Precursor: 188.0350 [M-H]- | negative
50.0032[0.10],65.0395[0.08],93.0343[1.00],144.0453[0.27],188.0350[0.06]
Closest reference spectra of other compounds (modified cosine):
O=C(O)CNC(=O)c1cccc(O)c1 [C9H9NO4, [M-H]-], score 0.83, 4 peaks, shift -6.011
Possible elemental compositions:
C8H9F2NS (-0.5 ppm), C10H7NO3 (-1.7 ppm), C5H8ClN5O (+2.9 ppm)
Identify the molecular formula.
C10H7NO3
What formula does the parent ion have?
C10H6NO3-
Fragment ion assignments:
144.0453 C9H6NO-; 93.0343 C6H5O-; 65.0395 C5H5-; 50.0032 C3N-
Top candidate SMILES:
c1cc(O)ccc1C=C(C#N)C(=O)O
Which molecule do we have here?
alpha-cyano-4-hydroxycinnamic acid
Instrument:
Orbitrap ID-X, MSn scans merged into one pseudo-MS2
Which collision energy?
merged NCE 20/30/40/60
